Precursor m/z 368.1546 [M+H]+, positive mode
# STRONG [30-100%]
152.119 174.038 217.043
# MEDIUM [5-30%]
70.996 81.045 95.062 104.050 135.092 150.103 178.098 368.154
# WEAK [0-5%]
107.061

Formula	C19H21N5OS
Precursor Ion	C19H22N5OS+
Groups	urea; benzene ring; piperidine; pyrazole; thiazole
Smiles	O=C(NCc1csc(-c2ccccc2)n1)N1CCC(c2ccn[nH]2)CC1
Instrument	Bruker timsTOF Pro 2
Collision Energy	stepped 20/40/60 eV
Ccs	191.5
